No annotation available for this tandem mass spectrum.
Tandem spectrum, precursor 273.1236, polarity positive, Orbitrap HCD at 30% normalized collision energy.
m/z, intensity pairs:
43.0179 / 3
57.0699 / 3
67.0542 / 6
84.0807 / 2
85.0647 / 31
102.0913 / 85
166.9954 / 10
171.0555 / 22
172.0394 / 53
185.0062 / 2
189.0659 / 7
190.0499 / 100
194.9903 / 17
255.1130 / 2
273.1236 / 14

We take [M+H]+, so the intact neutral weighs 273.1236 - 1.0073 = 272.1163 Da.
Filtering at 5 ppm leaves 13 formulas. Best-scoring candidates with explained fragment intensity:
C7H18ClFN6O2 -0.2 ppm, 90%
C15H16N2O3 +0.8 ppm, 91%
C8H16N8OS -1.7 ppm, 38%
C12H17FN2O4 -3.4 ppm, 38%
C9H17N6O2P +4.6 ppm, 62%
best_formula=C15H16N2O3 ppm_error=+0.8 rdbe=9
Fragment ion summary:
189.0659 C10H9N2O2+, loss of C5H8O
172.0394 C10H6NO2+, loss of C5H11NO
171.0555 C10H7N2O+, loss of C5H10O2
102.0913 C5H12NO+, loss of C10H5NO2
85.0647 C5H9O+, loss of C10H8N2O2
67.0542 C5H7+, loss of C10H10N2O3
43.0179 C2H3O+, loss of C13H14N2O2
Substructures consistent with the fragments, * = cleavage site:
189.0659 *NC(=O)c1c[nH]c2ccccc2c1=O
172.0394 *C(=O)c1c[nH]c2ccccc2c1=O
102.0913 *NCC1CCCO1
85.0647 *CC1CCCO1
Output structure C1CCOC1CNC(=O)c1c[nH]c2ccccc2c1=O, formula C15H16N2O3.
